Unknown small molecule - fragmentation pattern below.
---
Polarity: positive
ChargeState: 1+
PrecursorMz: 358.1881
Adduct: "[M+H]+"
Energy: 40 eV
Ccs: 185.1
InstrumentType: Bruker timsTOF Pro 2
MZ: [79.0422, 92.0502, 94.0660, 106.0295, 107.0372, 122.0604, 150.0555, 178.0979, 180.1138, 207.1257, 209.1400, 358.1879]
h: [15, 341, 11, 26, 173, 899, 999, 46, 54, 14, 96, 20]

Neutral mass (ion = [M+H]+): 358.1881 - 1.0073 = 357.1808 Da.
Elemental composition C18H23N5O3 (+2.1 ppm, RDBE 10), picked from 43 formulas within 10 ppm.
Fragment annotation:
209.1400 C10H17N4O+, loss of C8H7NO2
180.1138 C9H14N3O+, loss of C9H10N2O2
150.0555 C8H8NO2+, loss of C10H16N4O
122.0604 C7H8NO+, loss of C11H16N4O2
92.0502 C6H6N+, loss of C12H18N4O3
Matched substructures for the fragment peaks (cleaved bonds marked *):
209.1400 *N1CCC(c2cc(O)nc(N(C)C)n2)C1
150.0555 *C(=O)c1cncc(OC)c1C
122.0604 *c1cncc(OC)c1C
92.0502 *c1cncc(*)c1C
The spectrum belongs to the C18H23N5O3 compound COc1cncc(C(=O)N2CCC(c3cc(O)nc(N(C)C)n3)C2)c1C.
